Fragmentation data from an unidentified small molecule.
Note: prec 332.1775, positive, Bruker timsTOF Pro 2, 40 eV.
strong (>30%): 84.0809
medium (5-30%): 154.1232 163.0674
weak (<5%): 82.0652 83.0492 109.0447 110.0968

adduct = [M+H]+
formula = C18H22FN3O2
smiles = n1c(-c2ccc(C)c(F)c2)noc1CN(CC1CCOC1)C1CC1
